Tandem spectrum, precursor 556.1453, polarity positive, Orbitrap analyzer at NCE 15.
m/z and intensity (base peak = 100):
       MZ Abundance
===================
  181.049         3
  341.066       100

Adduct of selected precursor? [M+NH4]+. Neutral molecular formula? C27H22O12. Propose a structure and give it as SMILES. O=C(O)C=Cc1ccc(O)c2c1C(C(=O)OC(Cc1ccc(O)c(O)c1)C(=O)O)C(c1ccc(O)c(O)c1)O2.
